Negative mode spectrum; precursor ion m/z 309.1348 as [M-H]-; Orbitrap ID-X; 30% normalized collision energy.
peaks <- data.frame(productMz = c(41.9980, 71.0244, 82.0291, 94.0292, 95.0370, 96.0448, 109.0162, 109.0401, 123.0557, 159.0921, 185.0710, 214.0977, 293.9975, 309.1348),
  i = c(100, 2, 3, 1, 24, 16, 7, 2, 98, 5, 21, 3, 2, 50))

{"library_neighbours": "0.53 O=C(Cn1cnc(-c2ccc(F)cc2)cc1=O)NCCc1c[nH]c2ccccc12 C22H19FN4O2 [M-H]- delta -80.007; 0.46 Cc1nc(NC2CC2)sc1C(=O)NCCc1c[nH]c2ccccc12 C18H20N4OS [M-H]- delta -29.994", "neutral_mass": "310.1430", "candidate_formulas": "C14H24F2O3S (+2.1 ppm), C13H23FO7 (-2.3 ppm), C17H18N4O2 (-2.9 ppm), C10H23FN6S2 (+3.6 ppm), C10H23N4O5P (+4.7 ppm); 17 CHNOPSFCl formulas within 5 ppm", "formula": "C17H18N4O2", "fragments": "185.0710 C11H9N2O-; 123.0557 C6H7N2O-; 41.9980 CNO-", "rdbe": "11", "smiles": "Cc1ccc(=O)n(CC(=O)NCCc2c[nH]c3ccccc23)n1"}
